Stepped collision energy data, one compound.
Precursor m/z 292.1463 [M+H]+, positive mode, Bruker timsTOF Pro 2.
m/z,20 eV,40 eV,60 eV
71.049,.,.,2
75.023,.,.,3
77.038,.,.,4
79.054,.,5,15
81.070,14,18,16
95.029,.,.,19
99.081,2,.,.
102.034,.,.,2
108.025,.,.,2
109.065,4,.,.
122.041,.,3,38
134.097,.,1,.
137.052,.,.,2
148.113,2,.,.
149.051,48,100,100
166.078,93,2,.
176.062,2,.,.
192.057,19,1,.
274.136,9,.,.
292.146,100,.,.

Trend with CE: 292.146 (C15H19FN3O2+) dominant early, 149.051 (C8H6FN2+) dominant late.
Q: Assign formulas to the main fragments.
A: 192.057 C9H7FN3O+, 166.078 C8H9FN3+, 149.051 C8H6FN2+, 81.070 C6H9+, 79.054 C6H7+
Q: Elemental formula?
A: C15H18FN3O2
Q: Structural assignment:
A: CC(O)(C(=O)NCc1nc2cc(F)ccc2[nH]1)C1CCC1
